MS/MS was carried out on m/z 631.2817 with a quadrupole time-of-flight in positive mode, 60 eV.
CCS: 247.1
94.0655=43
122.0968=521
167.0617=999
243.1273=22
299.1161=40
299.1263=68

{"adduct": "[2M+H]+", "formula": "C17H18FN3O2", "precursor_ion": "C34H37F2N6O4+", "fragments": "167.0617 C8H8FN2O+, 122.0968 C8H12N+, 94.0655 C6H8N+", "groups": "amide; aniline nitrogen; benzene ring; aryl fluoride", "smiles": "CCN(C(=O)CNc1ccc(F)c(C(N)=O)c1)c1ccccc1"}
